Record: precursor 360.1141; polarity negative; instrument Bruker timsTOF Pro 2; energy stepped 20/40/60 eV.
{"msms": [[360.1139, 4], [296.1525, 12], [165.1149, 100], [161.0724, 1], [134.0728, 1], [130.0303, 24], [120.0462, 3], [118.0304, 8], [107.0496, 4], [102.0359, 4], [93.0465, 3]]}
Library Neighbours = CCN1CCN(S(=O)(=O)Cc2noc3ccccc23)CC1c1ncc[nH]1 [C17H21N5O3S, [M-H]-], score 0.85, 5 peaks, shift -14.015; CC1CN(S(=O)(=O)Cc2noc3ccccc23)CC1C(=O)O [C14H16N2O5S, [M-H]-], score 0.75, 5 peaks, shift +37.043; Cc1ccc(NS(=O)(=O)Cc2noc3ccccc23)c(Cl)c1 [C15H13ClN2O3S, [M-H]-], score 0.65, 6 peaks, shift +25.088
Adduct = [M-H]-
Formula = C16H19N5O3S
Fragments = 165.1149 C8H13N4-, 130.0303 C8H4NO-, 118.0304 C7H4NO-
Groups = tertiary amine, sulfonamide, benzene ring, piperazine, imidazole
Smiles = CN1CCN(S(=O)(=O)Cc2noc3ccccc23)CC1c1ncc[nH]1
